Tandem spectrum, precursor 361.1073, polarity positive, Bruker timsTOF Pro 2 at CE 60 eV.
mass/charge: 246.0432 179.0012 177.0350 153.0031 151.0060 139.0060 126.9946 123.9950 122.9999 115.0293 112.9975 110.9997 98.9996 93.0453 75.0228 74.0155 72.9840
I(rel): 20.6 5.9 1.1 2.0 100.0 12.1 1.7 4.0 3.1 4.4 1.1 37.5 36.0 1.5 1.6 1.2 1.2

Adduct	[M+H]+
Formula	C17H17ClN4O3
Smiles	O=C(O)C1CCCN1C(=O)c1nc(C2CC2)n(-c2ccccc2Cl)n1
